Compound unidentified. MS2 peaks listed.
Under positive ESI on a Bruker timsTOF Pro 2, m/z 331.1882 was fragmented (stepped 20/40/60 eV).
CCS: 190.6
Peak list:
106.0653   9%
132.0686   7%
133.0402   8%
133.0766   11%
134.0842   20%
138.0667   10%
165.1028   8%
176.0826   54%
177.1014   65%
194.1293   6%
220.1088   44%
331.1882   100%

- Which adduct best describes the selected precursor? [M+H]+
- What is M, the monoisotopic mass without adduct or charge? 330.1804
- What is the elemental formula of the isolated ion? C16H23N6O2+
- Formula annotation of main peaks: 220.1088 C11H14N3O2+; 177.1014 C10H13N2O+; 176.0826 C9H10N3O+
- Deduce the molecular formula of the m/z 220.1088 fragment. C11H14N3O2+
- What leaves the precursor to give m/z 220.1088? C5H9N3
- Formula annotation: C16H22N6O2
- What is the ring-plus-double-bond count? 9
- Which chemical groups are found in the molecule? urea; pyridine; morpholine; pyrazole
- Identity: 3-(1-ethyl-1H-pyrazol-4-yl)-1-{[6-(morpholin-4-yl)pyridin-3-yl]methyl}urea
- Compound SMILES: CCn1cc(NC(=O)NCc2ccc(N3CCOCC3)nc2)cn1
